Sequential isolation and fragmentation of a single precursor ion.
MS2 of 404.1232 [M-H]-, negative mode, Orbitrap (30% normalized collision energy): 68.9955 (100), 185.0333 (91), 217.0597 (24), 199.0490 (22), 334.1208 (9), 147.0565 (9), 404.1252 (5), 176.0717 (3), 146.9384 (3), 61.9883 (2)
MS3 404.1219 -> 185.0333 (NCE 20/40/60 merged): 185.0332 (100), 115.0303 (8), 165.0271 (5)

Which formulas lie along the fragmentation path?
C20H17F3N3O3- -(C12H13NO3)-> C8H4F3N2-
Which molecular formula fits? C20H18F3N3O3. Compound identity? N-[(3,4-DIHYDRO-2H-1,5-BENZODIOXEPIN-7-YL)METHYL]-2-[2-(TRIFLUOROMETHYL)-1H-1,3-BENZODIAZOL-1-YL]ACETAMIDE. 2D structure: O=C(Cn1c(C(F)(F)F)nc2ccccc21)NCc1ccc2c(c1)OCCCO2.
